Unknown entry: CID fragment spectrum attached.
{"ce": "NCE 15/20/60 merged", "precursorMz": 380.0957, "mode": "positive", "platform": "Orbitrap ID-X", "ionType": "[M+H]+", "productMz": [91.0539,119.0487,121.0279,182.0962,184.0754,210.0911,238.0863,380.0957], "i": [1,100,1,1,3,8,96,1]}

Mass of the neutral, [M+H]+ basis: 380.0957 - 1.0073 = 379.0884 Da
Accurate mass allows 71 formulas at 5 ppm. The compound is C21H17NO4S (+1.6 ppm, 14 rings plus double bonds).
Annotated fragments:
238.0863 C15H12NO2+, loss of C6H6O2S
210.0911 C14H12NO+, loss of C7H6O3S
119.0487 C8H7O+, loss of C13H11NO3S
The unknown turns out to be 2-oxo-2-(2-thienyl)ethyl 3-[(4-methylbenzoyl)amino]benzoate; its formula is C21H17NO4S and its SMILES is Cc1ccc(C(=O)Nc2cccc(C(=O)OCC(=O)c3cccs3)c2)cc1.
